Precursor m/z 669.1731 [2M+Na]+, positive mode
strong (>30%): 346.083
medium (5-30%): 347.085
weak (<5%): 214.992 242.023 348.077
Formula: C12H16F3N3O2S
Rdbe: 5
Instrument: Bruker timsTOF Pro 2
Collision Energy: 60 eV
Ccs: 245.7
